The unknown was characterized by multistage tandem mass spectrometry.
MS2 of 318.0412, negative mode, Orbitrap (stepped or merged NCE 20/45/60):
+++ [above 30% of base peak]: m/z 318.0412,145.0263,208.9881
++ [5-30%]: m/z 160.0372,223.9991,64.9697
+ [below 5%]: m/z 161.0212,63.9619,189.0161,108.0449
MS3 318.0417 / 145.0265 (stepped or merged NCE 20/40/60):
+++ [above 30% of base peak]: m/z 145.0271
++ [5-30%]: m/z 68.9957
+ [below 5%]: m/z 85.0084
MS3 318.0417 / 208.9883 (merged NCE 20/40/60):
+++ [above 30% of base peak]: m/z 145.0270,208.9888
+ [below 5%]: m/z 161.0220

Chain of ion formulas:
C13H11F3NO3S-, minus C6H7NO3S gives C7H4F3-
What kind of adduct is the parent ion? [M-H]-
Empirical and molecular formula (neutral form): C13H12F3NO3S
Assigned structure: O=S(=O)(NCCc1ccoc1)c1cccc(C(F)(F)F)c1
